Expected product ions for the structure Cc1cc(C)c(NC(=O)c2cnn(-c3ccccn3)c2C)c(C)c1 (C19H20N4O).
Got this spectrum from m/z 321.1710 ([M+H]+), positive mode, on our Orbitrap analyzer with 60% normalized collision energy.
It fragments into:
# mass	intensity [%]
78.0335	5
96.0440	24
117.0568	3
119.0601	6
119.0852	3
131.0599	4
134.0959	3
145.0393	19
160.0866	5
186.0660	100
